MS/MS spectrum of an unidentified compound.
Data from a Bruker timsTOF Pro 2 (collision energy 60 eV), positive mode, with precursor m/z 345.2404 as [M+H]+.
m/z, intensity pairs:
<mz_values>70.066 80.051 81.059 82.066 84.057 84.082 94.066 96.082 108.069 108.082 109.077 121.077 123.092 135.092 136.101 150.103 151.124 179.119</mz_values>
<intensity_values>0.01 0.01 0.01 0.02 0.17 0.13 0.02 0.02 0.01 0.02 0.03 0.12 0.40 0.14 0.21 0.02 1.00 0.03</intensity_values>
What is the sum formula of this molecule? C18H28N6O. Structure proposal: CCc1nn(C)c(CC)c1CC(=O)N1CCCCC1c1n[nH]c(C)n1. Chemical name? 2-(3,5-diethyl-1-methyl-1H-pyrazol-4-yl)-1-[2-(5-methyl-1H-1,2,4-triazol-3-yl)piperidin-1-yl]ethan-1-one.
